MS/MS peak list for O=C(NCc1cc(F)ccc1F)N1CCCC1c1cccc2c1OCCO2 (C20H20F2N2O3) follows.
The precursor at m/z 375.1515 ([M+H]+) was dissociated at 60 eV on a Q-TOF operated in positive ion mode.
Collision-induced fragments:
ms2 = {70.0656: 40, 91.0545: 20, 105.0706: 26, 115.0550: 48, 117.0706: 64, 118.0417: 42, 127.0393: 63, 133.0655: 26, 145.0653: 32, 149.0603: 54, 174.0683: 100, 189.0920: 73}
